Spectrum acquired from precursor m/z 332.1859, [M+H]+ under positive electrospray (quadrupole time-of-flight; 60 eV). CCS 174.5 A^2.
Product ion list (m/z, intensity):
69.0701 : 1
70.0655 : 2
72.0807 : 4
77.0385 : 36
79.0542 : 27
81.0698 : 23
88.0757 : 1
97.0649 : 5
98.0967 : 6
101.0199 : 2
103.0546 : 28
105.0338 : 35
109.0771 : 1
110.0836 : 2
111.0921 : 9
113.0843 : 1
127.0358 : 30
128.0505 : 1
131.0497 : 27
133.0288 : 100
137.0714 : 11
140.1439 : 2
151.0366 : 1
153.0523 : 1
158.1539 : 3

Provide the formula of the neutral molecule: C19H25NO4. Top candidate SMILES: CCCN(CC1CCCCO1)C(=O)CC1OC(=O)c2ccccc21.
